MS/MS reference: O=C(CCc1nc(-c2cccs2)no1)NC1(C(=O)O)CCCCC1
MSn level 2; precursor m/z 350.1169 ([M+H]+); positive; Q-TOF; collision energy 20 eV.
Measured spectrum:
| m/z | rel. int. | ion |
|---|---|---|
| 98.0969 | 275 | C6H12N+ |
| 100.0395 | 57 | C4H6NO2+ |
| 109.0656 | 36 | C7H9O+ |
| 127.0760 | 53 | C7H11O2+ |
| 144.1026 | 22 | C7H14NO2+ |
| 179.0281 | 252 | C8H7N2OS+ |
| 180.1028 | 238 | C10H14NO2+ |
| 207.0227 | 670 | C9H7N2O2S+ |
| 209.0189 | 36 |  |
| 226.1078 | 153 |  |
| 304.1117 | 999 | C15H18N3O2S+ |
| 306.1099 | 86 |  |
| 332.1070 | 52 | C16H18N3O3S+ |
| 350.1177 | 31 | C16H20N3O4S+ |
